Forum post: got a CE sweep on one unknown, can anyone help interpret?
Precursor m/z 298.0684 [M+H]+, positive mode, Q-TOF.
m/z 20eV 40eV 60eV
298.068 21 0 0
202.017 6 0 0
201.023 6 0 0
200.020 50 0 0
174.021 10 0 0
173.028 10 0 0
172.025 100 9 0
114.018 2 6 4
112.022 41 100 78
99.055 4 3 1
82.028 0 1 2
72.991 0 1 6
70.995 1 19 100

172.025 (C7H10NS2+) dominates at low energy and 70.995 (C3H3S+) at high energy.
Formula	C12H15N3O2S2
Smiles	Cc1cc(NC(=O)C(C)SCc2csc(C)n2)on1
